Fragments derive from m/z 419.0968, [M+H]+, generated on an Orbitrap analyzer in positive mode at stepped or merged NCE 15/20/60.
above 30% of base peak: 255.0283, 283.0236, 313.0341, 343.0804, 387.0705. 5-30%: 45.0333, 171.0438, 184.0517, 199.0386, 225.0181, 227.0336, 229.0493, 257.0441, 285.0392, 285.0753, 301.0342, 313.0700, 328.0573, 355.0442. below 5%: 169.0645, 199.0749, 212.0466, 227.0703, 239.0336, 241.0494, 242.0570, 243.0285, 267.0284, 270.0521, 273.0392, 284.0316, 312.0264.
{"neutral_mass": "418.0900", "formula": "C20H18O10", "fragments": "387.0705 C19H15O9+, 343.0804 C18H15O7+, 313.0341 C16H9O7+", "class": "Phenylpropanoids and polyketides > Tannins > Hydrolyzable tannins", "groups": "ester, methoxy, benzene ring", "smiles": "COC(=O)c1cc(OC)c2c(c1-c1c(C(=O)OC)cc(OC)c3c1OCO3)OCO2", "name": "Bifendate"}
